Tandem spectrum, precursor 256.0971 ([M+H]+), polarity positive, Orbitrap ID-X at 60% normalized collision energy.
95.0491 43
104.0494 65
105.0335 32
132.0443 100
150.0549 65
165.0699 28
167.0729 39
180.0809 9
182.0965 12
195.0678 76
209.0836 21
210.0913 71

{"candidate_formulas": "C7H15ClFN5O2 (0.0 ppm), C15H13NO3 (+1.1 ppm), C10H16F3NOS (-2.5 ppm), C9H19Cl2N3O (-2.7 ppm), C12H14FNO4 (-3.4 ppm); 11 CHNOPSFCl formulas within 5 ppm", "formula": "C15H13NO3", "fragments": "210.0913 C14H12NO+, 195.0678 C13H9NO+, 132.0443 C8H6NO+", "diagnostic_ions": "105.0335 = benzoyl", "smiles": "Nc1c(CC(=O)O)cccc1C(=O)c1ccccc1", "name": "Amfenac"}
